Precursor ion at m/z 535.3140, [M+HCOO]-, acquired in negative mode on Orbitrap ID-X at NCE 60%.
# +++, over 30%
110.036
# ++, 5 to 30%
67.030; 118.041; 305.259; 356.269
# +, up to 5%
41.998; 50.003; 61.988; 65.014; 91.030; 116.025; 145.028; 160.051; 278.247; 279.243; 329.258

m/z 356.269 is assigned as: C22H34N3O-
Candidate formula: C26H42N4O5
Assign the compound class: Nucleosides, nucleotides, and analogues > Pyrimidine nucleosides > Pyrimidine 2-deoxyribonucleosides
Deduced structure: CCCCCCCCCCCCCCCC(=O)Nc1ccn(C2OC(CO)C(O)C2C#N)c(=O)n1
What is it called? Sapacitabine
